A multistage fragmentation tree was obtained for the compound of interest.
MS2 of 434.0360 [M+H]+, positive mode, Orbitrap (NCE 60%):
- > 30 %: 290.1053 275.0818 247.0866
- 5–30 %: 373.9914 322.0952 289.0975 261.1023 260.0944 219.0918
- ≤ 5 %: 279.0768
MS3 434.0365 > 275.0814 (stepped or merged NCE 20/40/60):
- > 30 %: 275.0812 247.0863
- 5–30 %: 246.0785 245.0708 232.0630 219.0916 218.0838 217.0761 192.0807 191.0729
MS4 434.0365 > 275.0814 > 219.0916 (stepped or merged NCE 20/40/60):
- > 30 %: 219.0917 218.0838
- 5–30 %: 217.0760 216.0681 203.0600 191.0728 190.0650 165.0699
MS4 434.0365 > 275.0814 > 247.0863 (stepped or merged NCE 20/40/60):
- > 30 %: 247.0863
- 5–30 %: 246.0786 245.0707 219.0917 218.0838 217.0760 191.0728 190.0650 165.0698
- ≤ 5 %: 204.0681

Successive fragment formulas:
C18H17IN3O2+ -(CH6IN)-> C17H11N2O2+ -(C2O2)-> C15H11N2+
C18H17IN3O2+ -(CH6IN)-> C17H11N2O2+ -(CO)-> C16H11N2O+
- Neutral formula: C18H16IN3O2
- Give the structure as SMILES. COc1cccc(Nc2c(C(N)=O)cnc3c(C)cc(I)cc23)c1
